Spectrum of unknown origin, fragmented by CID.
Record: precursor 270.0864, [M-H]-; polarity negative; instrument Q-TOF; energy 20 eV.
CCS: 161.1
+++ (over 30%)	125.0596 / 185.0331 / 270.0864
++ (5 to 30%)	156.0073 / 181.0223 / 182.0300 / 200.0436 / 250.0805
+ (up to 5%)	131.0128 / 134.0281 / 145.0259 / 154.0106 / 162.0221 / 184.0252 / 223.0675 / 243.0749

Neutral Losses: FH (hydrogen fluoride) to 250.0805
Formula: C12H12F3N3O
Smiles: CC(C)c1nnc(NCc2cc(F)c(F)c(F)c2)o1
